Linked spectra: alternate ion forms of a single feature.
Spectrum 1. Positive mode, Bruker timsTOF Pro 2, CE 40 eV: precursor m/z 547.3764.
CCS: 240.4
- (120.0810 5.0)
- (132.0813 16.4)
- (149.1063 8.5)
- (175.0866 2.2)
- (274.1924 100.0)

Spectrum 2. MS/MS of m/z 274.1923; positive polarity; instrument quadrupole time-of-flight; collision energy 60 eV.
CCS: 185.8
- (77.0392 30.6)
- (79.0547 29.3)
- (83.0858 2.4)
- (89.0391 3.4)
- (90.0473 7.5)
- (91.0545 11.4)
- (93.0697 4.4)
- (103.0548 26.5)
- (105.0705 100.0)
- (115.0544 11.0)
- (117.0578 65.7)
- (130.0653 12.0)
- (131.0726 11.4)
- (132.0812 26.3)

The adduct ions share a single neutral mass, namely 273.1846 from 547.3764 as [2M+H]+, 273.1850 from 274.1923 as [M+H]+.
Top-ranked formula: C16H23N3O
Fragment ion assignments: from the [M+H]+ precursor, 117.0578 C8H7N+, 105.0705 C8H9+, 103.0548 C8H7+, 79.0547 C6H7+, 77.0392 C6H5+
Annotation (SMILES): O=C(NCc1ccc2c(c1)CNC2)NC1CCCCC1
